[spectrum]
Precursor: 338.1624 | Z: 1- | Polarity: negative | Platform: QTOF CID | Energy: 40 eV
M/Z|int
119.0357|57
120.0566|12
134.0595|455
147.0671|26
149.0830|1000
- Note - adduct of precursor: [M-H]-
- Elemental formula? C18H21N5O2
- Assign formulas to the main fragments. 149.0830 C7H9N4-; 134.0595 C8H8NO-; 119.0357 C5H3N4-
- Report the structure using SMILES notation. CCc1nn(C)c2[nH]nc(NC(=O)C3CCc4ccc(OC)cc43)c12
- Name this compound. N-{4-ethyl-6-methyl-1H,6H-[1,2]diazolo[3,4-c]pyrazol-3-yl}-6-methoxy-2,3-dihydro-1H-indene-1-carboxamide
